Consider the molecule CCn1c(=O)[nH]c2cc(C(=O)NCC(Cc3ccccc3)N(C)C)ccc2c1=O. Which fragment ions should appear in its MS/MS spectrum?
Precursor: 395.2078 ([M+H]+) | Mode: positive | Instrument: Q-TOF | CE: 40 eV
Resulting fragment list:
"mz","Abund","annotation"
"91.055","4","C7H7+"
"115.055","5","C9H7+"
"117.071","39","C9H9+"
"189.067","7","C10H9N2O2+"
"217.061","100","C11H9N2O3+"
"350.150","3","C20H20N3O3+"
Collision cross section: 207.2
